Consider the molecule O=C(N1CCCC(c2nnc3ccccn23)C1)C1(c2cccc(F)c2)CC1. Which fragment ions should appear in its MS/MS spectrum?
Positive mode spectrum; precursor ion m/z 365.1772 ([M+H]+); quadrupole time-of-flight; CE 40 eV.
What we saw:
MZ:
109.045,115.055,133.045,135.061,174.103,203.130,365.177
Intensity:
0.03,0.13,0.06,1.00,0.03,0.03,0.06
assignment:
C7H6F+,-,C9H6F+,C9H8F+,-,-,C21H22FN4O+
